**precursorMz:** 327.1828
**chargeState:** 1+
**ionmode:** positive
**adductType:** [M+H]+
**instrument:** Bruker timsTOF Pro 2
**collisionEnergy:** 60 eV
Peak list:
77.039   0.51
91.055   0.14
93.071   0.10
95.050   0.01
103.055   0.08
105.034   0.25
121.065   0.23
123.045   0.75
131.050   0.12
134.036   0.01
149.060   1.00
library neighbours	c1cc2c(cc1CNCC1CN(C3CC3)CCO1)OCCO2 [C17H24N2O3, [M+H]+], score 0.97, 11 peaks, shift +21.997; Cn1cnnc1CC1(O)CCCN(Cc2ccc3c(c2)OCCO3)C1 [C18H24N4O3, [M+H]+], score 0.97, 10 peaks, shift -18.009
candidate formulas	C16H27N2O3P (-1.2 ppm), C15H31FO2S2 (+1.8 ppm), C12H24F2N4O4 (-3.2 ppm), C18H22N4O2 (+3.8 ppm), C14H28ClFN2O3 (-5.3 ppm); 31 CHNOPSFCl formulas within 10 ppm
formula	C18H22N4O2
smiles	c1cc2c(cc1CN1CCC(n3cc(C4CC4)nn3)C1)OCCO2
